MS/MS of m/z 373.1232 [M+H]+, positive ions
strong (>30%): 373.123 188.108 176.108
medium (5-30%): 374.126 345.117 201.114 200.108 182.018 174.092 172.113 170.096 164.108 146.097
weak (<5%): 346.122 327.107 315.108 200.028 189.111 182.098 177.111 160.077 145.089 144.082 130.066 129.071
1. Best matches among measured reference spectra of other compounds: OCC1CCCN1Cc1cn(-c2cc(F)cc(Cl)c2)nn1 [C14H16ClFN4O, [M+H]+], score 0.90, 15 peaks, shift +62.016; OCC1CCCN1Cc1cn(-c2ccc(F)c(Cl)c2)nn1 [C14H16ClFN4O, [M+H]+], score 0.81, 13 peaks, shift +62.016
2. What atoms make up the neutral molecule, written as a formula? C19H18ClFN4O
3. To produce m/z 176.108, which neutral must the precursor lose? C8H5ClFN3
4. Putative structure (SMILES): c12ccccc1CCN(Cc1cn(-c3ccc(F)c(Cl)c3)nn1)C2CO
5. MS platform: Bruker timsTOF Pro 2
6. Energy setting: 20 eV
7. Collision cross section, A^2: 191.7
